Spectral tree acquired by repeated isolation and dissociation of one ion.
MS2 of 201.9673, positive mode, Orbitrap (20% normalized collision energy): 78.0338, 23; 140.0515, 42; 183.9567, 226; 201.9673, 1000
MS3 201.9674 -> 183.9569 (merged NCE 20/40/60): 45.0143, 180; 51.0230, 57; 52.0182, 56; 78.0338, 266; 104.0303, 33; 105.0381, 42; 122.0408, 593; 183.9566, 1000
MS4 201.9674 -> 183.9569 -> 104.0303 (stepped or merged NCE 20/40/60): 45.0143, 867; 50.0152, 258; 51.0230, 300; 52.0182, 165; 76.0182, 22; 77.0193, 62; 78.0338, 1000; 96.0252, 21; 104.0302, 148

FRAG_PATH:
C5H6BBrNO2+ -(H2O)-> C5H4BBrNO+ -(BrH)-> C5H3BNO+
- Ion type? [M+H]+
- Elemental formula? C5H5BBrNO2
- Compound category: Organoheterocyclic compounds > Pyridines and derivatives > Halopyridines
- Please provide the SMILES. OB(O)c1ccc(Br)nc1
